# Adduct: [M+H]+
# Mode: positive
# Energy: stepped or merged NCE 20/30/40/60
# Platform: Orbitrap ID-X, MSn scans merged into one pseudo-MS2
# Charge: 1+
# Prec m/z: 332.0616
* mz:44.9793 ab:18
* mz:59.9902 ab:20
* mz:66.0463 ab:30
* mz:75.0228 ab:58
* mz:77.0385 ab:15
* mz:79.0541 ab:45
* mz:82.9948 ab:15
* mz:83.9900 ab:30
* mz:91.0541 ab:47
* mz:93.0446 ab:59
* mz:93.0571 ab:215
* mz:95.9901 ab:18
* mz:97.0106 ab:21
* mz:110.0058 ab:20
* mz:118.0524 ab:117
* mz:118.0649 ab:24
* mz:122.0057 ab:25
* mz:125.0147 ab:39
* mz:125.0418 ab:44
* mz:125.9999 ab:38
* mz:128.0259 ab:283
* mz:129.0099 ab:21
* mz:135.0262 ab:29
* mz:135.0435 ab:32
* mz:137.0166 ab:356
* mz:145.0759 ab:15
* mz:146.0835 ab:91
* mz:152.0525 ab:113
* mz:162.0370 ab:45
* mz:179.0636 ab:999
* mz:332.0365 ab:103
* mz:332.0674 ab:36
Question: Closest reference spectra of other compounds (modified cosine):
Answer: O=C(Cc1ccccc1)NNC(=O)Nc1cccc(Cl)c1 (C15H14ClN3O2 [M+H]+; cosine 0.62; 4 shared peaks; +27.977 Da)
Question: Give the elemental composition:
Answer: C16H14ClN3OS
Question: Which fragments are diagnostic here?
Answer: 125.0147 = chlorobenzyl
Question: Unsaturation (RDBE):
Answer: 11
Question: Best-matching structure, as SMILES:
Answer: N#Cc1c(NC(=O)Nc2cccc(Cl)c2)sc2c1CCCC2
